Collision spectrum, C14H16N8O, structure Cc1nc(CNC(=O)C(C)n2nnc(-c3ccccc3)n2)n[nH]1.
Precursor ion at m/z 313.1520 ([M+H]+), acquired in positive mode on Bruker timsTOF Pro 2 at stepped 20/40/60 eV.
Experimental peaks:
# DOMINANT, > 30 %
96.056 [C4H6N3+] 104.050 285.147
# INTERMEDIATE, 5–30 %
77.038 [C6H5+] 123.065 [C5H7N4+] 139.062 [C5H7N4O+] 145.077 163.087 174.067 199.097 257.154 285.152
# MINOR, ≤ 5 %
95.085 162.104 190.093 190.097
Ion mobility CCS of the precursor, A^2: 176.9
